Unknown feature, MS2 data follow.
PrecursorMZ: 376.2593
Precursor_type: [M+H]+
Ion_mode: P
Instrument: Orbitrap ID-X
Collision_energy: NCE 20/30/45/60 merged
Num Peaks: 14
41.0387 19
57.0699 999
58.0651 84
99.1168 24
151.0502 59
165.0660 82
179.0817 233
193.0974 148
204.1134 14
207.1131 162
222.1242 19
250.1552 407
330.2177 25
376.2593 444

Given [M+H]+, one obtains M = 376.2593 - 1.0073 = 375.2520 Da.
Of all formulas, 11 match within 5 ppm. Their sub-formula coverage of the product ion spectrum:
C19H35F2N3S +0.1 ppm, 50%
C21H33N3O3 -0.4 ppm, 100%
C16H34ClN7O +1.8 ppm, 65%
C15H34N7O2P +2.3 ppm, 51%
C14H30FN9O2 +3.7 ppm, 51%
The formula C21H33N3O3 best accounts for the observed fragments, at -0.4 ppm and RDBE 7.
Product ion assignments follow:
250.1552 C13H20N3O2+, loss of C8H14O
207.1131 C11H15N2O2+, loss of C10H19NO
193.0974 C10H13N2O2+, loss of C11H21NO
179.0817 C9H11N2O2+, loss of C12H23NO
165.0660 C8H9N2O2+, loss of C13H25NO
58.0651 C3H8N+, loss of C18H26N2O3
57.0699 C4H9+, loss of C17H25N3O3; butyl cation
These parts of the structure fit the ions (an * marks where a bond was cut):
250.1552 *N1CCCN(c2ccc(C(=O)OCC)cn2)CC1
165.0660 *N(*)c1ccc(C(=O)OCC)cn1
The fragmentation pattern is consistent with CCOC(=O)c1ccc(N2CCCN(C(=O)C(C)C(CC)CC)CC2)nc1, formula C21H33N3O3.
